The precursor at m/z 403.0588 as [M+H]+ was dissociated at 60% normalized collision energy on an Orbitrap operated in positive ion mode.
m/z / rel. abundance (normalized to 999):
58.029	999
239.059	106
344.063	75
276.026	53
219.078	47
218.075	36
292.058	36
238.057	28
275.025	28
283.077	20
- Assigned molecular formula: C16H16F2N2O4S2
- Predicted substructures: amide; sulfonamide; thioether; benzene ring; aryl fluoride
- In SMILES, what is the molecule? NC(=O)COc1c(F)cc(SCCNS(=O)(=O)c2ccccc2)cc1F
- What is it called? PEPA
